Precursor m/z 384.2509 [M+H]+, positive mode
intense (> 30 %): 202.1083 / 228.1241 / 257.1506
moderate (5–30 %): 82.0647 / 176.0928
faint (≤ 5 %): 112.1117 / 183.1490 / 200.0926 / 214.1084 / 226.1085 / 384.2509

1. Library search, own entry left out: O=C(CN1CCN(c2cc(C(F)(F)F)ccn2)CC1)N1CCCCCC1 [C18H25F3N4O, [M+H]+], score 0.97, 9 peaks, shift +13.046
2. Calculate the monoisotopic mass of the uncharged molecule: 383.2434
3. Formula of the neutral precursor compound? C20H29N7O
4. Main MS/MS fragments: 257.1506 C13H17N6+, 228.1241 C12H14N5+, 202.1083 C10H12N5+
5. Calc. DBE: 10
6. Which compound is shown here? 2-{4-[2-methyl-6-(1H-pyrazol-1-yl)pyrimidin-4-yl]piperazin-1-yl}-1-(4-methylpiperidin-1-yl)ethan-1-one
7. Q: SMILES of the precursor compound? Cc1nc(N2CCN(CC(=O)N3CCC(C)CC3)CC2)cc(-n2cccn2)n1
8. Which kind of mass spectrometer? Orbitrap ID-X
9. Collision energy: NCE 45
